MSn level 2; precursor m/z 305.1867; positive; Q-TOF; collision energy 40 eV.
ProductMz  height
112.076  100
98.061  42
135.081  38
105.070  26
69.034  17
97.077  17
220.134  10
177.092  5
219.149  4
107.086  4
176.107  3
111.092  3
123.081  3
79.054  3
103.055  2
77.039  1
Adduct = [M+H]+
Formula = C17H24N2O3
Smiles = Cc1ccc(C)c(OCCC(=O)NCCNC(=O)C2CC2)c1
